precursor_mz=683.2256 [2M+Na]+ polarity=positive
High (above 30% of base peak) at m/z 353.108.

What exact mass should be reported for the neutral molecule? 330.1180. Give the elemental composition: C18H16F2N2O2. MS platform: Bruker timsTOF Pro 2. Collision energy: 20/40/60 eV combined. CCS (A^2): 251.5.
